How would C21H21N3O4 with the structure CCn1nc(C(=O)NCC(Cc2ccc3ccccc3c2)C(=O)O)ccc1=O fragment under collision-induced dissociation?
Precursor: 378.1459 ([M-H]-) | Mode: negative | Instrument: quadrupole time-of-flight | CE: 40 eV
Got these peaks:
123.0561 100 C6H7N2O-
155.0859 16 C12H11-
166.0623 61 C7H8N3O2-
167.0880 6 C13H11-
181.0637 2
CCS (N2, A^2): 191.4
